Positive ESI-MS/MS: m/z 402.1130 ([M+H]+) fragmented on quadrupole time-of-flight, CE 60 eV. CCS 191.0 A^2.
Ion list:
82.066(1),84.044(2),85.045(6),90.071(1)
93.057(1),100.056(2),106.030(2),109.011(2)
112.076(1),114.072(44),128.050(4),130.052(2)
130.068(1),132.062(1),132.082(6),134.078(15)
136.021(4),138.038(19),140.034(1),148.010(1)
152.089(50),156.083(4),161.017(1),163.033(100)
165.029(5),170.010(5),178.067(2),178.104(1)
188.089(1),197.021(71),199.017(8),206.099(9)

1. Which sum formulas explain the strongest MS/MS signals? 206.099 C9H14F2NO2+, 197.021 C8H9N2S2+, 163.033 C8H7N2S+, 152.089 C6H12F2NO+, 138.038 C7H8NS+, 134.078 C6H10F2N+, 132.082 C6H11FNO+, 114.072 C6H9FN+
2. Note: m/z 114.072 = C6H9FN+
3. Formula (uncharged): C17H21F2N3O2S2
4. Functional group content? amide; alcohol; thioether; piperidine; thiophene; pyrimidine
5. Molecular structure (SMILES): Cc1sc2ncnc(SCCC(=O)N3CCC(F)(F)C(CO)C3)c2c1C
